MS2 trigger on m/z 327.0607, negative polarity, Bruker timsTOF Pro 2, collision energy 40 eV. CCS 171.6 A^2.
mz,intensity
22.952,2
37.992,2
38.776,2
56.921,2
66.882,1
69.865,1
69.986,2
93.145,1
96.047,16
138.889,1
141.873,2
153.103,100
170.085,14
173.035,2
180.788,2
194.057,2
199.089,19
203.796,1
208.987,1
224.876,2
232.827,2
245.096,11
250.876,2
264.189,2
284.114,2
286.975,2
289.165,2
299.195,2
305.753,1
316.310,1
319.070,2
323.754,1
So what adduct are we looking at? [M+Cl]-
Give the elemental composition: C11H20N2O3S2
Any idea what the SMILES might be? N(C(=O)C1CCCN(S(=O)(=O)CC)C1)C1CSC1
